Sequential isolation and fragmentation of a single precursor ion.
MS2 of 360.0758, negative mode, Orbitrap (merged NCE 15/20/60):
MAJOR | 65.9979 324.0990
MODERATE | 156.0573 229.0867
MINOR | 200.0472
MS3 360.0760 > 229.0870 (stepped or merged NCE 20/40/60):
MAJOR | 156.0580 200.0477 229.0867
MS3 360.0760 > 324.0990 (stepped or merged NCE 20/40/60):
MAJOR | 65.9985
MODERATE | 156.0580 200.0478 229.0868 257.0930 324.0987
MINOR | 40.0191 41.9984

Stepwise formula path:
C17H15ClN3O4- -(ClH)-> C17H14N3O4-
Selected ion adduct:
[M+Cl]-
Formula:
C17H15N3O4
Translate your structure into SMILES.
CCOC(=O)c1ccc(-c2ccc(C=NNC(=O)CC#N)o2)cc1
Annotated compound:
ethyl 4-(5-{(E)-[2-(cyanoacetyl)hydrazinylidene]methyl}furan-2-yl)benzoate
